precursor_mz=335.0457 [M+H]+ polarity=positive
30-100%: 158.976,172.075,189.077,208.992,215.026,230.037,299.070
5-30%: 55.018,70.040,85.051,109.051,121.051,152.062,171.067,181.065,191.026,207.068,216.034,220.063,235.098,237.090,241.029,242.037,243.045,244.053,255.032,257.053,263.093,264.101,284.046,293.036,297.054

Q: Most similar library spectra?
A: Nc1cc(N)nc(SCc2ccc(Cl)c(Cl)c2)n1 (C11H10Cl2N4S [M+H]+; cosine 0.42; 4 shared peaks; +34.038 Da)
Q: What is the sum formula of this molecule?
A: C15H12Cl2N4O
Q: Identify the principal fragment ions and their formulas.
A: 299.070 C15H12ClN4O+, 215.026 C13H8ClO+, 189.077 C9H9N4O+
Q: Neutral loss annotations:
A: ClH (hydrogen chloride) to 299.070
Q: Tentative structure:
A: O=C1CCCC2=C1C(c1ccc(Cl)cc1Cl)n1ncnc1N2
Q: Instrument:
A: Orbitrap ID-X
Q: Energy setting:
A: NCE 60%
